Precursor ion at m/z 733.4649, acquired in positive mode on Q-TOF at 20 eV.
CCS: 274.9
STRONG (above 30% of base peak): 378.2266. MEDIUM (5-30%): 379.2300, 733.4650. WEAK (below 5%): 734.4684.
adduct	[2M+Na]+
formula	C20H29N5O
precursor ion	C40H58N10NaO2+
